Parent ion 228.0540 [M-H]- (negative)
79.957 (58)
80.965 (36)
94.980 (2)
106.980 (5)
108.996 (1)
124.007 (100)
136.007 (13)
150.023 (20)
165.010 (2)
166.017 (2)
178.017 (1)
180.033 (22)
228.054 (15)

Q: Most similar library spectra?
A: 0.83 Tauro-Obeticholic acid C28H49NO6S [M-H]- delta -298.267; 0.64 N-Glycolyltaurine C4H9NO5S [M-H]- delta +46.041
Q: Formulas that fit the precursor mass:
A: C7H8FN5O3 (+0.7 ppm), C5H10F3N5S (+1.6 ppm), C9H12ClN3O2 (-2.3 ppm), C7H16FNO2S2 (+2.7 ppm), C6H15NO6S (-3.2 ppm); 6 CHNOPSFCl formulas within 5 ppm
Q: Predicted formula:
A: C6H15NO6S
Q: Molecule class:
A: Organic sulfonic acids and derivatives / Organosulfonic acids and derivatives
Q: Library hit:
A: TES
Q: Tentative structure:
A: O=S(=O)(O)CCNC(CO)(CO)CO
Q: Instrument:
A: Orbitrap ID-X
Q: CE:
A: NCE 45
